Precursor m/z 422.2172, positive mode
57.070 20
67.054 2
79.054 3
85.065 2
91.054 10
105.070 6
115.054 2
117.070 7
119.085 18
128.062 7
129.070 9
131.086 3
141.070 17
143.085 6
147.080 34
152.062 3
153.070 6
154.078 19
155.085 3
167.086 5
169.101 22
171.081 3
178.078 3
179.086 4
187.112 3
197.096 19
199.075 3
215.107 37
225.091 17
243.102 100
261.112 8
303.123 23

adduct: [M+NH4]+
formula: C22H28O7
instrument: Orbitrap ID-X
collision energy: NCE 15/20/60 merged
